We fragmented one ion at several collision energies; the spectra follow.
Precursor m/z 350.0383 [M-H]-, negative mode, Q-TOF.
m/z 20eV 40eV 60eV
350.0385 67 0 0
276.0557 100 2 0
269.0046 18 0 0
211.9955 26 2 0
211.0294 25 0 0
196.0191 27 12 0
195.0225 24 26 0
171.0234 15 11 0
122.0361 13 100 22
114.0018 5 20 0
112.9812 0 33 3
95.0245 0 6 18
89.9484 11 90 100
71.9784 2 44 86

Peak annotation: 211.9955 C7H6N3OS2-; 171.0234 C6H7N2O2S-; 95.0245 C4H3N2O-. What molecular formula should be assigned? C13H13N5O3S2. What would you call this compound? 2-[(5-{[(furan-2-yl)methyl]amino}-1,3,4-thiadiazol-2-yl)sulfanyl]-N-(3-methyl-1,2-oxazol-5-yl)acetamide. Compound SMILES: Cc1cc(NC(=O)CSc2nnc(NCc3ccco3)s2)on1.
